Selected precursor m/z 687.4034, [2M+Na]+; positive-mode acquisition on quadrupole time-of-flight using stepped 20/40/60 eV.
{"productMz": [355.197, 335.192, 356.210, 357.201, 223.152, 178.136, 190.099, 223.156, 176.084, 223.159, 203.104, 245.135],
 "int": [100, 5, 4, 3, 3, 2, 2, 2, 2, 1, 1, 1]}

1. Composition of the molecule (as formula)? C15H24N8O
2. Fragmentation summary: 355.197 C15H24N8NaO+
3. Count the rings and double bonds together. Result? 8
4. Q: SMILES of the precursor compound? CC(C)(C)c1n[nH]c(C2CN(Cc3nnnn3C3CC3)CCO2)n1
